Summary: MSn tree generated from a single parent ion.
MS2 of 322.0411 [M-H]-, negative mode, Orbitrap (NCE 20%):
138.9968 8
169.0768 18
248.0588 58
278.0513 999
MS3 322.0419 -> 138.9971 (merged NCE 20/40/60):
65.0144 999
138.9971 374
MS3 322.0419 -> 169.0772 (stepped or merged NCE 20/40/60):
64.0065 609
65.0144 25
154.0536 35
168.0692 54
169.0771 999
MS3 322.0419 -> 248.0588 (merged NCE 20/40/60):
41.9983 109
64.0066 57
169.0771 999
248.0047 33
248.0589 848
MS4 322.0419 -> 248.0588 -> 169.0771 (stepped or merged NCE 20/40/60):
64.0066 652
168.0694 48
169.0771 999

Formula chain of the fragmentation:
C14H13ClN3O2S- -(C9H10ClNO)-> C5H3N2OS-
1. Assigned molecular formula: C14H14ClN3O2S
2. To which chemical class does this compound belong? Organosulfur compounds > Thioethers > Aryl thioethers
3. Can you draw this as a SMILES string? n1c(Cl)cc(Nc2cccc(C)c2C)nc1SCC(=O)O
4. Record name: Pirinixic acid
